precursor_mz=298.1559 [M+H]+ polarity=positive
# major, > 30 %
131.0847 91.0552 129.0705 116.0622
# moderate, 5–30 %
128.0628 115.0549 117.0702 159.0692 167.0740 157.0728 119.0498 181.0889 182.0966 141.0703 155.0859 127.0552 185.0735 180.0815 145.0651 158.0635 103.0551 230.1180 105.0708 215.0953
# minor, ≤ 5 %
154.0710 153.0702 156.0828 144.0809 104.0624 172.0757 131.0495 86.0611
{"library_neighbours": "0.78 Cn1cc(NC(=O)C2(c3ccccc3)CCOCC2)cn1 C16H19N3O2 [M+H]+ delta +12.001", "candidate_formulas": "C8H21FN7O2P (+2.6 ppm), C17H19N3O2 (+3.0 ppm), C11H21F2N3O4 (-4.7 ppm), C12H25FNO4P (-6.4 ppm); 22 CHNOPSFCl formulas within 10 ppm", "formula": "C17H19N3O2", "fragments": "167.0740 C12H9N+; 159.0692 C10H9NO+; 91.0552 C7H7+", "diagnostic_ions": "91.0552 = benzyl/tropylium", "smiles": "O=C(c1cccc(Cn2ccnc2)c1)N(C1CC1)C1COC1", "instrument": "Bruker timsTOF Pro 2", "collision_energy": "40 eV", "ccs": "180.2"}
